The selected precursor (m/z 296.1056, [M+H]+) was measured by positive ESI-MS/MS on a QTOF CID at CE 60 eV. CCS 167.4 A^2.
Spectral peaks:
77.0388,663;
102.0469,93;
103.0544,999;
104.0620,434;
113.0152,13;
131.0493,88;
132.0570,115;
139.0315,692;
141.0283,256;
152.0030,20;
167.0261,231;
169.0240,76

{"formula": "C15H18ClNO3", "fragments": "167.0261 C9H8ClO+, 139.0315 C8H8Cl+, 131.0493 C9H7O+, 104.0620 C8H8+, 103.0544 C8H7+, 102.0469 C8H6+, 77.0388 C6H5+", "diagnostic_ions": "77.0388 = phenyl", "groups": "amide, benzene ring, aryl chloride", "smiles": "O=C(NCc1cc(Cl)cc2c1OCC2)C1CCCOC1", "name": "N-[(5-chloro-2,3-dihydro-1-benzofuran-7-yl)methyl]oxane-3-carboxamide"}
